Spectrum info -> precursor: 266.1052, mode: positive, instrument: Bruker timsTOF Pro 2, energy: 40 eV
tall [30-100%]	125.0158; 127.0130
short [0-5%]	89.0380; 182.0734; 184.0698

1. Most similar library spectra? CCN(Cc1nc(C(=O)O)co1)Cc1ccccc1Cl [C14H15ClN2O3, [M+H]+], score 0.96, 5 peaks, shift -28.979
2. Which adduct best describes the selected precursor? [M+H]+
3. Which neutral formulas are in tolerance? C13H16ClN3O (-1.0 ppm), C11H12FN5O2 (+1.6 ppm), C6H15F4N5S (-1.9 ppm), C8H13F2N5O3 (-2.7 ppm), C10H17ClFN3O2 (-5.3 ppm); 17 CHNOPSFCl formulas within 10 ppm
4. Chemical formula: C13H16ClN3O
5. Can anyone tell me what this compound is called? [(2-chlorophenyl)methyl](ethyl)[(5-methyl-1,3,4-oxadiazol-2-yl)methyl]amine
6. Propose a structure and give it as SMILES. CCN(Cc1nnc(C)o1)Cc1ccccc1Cl
